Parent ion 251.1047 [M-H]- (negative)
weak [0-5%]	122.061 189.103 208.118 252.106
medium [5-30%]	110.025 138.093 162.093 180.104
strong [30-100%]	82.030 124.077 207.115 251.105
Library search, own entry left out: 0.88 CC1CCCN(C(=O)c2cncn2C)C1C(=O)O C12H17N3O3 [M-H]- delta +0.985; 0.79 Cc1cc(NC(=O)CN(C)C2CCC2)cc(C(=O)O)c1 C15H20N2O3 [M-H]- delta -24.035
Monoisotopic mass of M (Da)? 252.1110
What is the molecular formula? C12H16N2O4
Can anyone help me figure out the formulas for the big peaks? 207.115 C11H15N2O2-, 189.103 C11H13N2O-, 180.104 C10H14NO2-, 138.093 C8H12NO-, 124.077 C7H10NO-, 122.061 C7H8NO-, 110.025 C5H4NO2-, 82.030 C4H4NO-
Determine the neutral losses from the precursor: CO2 (carbon dioxide) to 207.115
Present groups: carboxylic acid; amide; piperidine
Structure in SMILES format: Cc1ncoc1C(=O)N1CCCC(C)C1C(=O)O
MS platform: Bruker timsTOF Pro 2
Which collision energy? 20/40/60 eV combined
CCS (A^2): 156.2
